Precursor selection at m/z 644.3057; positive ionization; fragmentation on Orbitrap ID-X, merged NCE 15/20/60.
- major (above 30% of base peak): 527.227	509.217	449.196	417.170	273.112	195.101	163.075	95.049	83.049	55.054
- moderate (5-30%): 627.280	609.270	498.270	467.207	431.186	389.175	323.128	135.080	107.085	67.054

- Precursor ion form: [M+NH4]+
- Precursor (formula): C34H46NO11+
- Product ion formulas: 509.217 C29H33O8+; 273.112 C16H17O4+; 195.101 C11H15O3+; 163.075 C10H11O2+; 95.049 C6H7O+
- Candidate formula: C34H42O11
- What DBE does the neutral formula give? 14
- Best-matching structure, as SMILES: CC=C(C)C(=O)OC1C2(O)CC3=C4CC(=O)OC(c5ccoc5)C4(C)CCC3C(C)(C2=O)C(C(OC(C)=O)C(=O)OC)C1(C)C
